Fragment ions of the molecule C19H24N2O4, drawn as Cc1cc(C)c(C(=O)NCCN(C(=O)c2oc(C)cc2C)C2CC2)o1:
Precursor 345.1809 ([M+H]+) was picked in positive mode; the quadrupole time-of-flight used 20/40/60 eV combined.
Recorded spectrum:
67.0544[23],84.0809[32],123.0447[999],165.0792[28],166.0871[241],205.1345[182],206.1184[122],249.1239[36],345.1813[28]
